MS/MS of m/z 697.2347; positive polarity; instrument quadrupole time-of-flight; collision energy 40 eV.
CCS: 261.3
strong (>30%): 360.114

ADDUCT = [2M+Na]+
FORMULA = C16H17F2N3O3
